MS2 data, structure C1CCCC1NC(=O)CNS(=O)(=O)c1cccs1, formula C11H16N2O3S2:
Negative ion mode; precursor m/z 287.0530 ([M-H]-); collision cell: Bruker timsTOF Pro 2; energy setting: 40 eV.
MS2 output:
>30%	161.969 [C4H4NO2S2-], 82.997 [C4H3S-]
5-30%	77.966 [NO2S-], 146.959 [C4H3O2S2-], 139.088 [C7H11N2O-], 287.054 [C11H15N2O3S2-]
<5%	84.082 [C5H10N-], 97.000, 64.971 [HO2S-]
Collision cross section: 166.5
